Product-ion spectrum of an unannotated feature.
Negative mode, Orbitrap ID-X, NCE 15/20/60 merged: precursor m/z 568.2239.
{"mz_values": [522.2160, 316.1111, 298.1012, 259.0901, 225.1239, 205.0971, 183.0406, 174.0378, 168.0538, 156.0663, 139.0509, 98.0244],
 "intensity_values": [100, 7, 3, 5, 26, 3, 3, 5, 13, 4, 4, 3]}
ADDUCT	[M+HCOO]-
FORMULA	C27H33N5O4S
SMILES	Cc1ncsc1-c1ccc(CNC(=O)C2CC(O)CN2C(=O)C(NC(=O)C2(C#N)CC2)C(C)(C)C)cc1
